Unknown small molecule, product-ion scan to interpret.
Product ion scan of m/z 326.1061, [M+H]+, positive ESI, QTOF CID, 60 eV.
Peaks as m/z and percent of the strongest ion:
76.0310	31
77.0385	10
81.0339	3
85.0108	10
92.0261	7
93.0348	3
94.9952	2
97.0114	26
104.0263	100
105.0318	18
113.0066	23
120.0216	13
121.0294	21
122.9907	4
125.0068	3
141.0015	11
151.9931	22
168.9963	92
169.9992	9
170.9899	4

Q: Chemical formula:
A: C15H19NO5S
Q: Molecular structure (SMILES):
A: N1(C(=O)c2ccccc2S(=O)(=O)CCC)CCC(C(=O)O)C1
